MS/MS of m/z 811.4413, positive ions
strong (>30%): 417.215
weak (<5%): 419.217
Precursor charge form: [2M+Na]+. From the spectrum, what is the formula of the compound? C24H30N2O3. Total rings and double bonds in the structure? 11. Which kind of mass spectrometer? Bruker timsTOF Pro 2. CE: 40 eV. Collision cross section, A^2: 282.1.
